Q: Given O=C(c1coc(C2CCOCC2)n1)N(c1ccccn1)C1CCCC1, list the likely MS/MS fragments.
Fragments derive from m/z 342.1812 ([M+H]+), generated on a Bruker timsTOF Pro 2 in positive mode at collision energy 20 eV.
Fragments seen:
M/Z,Abund,label
342.182,23,C19H24N3O3+
274.120,100,C14H16N3O3+
180.068,6,C12H8N2+
179.082,8,C9H11N2O2+
162.067,6,C8H8N3O+
